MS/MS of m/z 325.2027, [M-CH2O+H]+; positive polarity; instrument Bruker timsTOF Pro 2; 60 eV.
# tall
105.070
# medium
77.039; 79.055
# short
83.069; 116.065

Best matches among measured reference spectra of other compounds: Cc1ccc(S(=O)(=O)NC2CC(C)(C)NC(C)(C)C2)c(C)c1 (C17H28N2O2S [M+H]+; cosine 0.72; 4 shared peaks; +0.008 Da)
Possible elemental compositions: C20H26N4O2 (+1.2 ppm), C16H22N10 (+8.7 ppm), C18H36Cl2O2 (-9.2 ppm), C8H23F5N10 (+9.2 ppm); 39 CHNOPSFCl formulas within 10 ppm
So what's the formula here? C20H26N4O2
Do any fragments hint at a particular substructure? 77.039 = phenyl
SMILES: COC1CN(C(=O)C2(c3cccc(C)c3)CCCC2)CC1c1c[nH]nn1
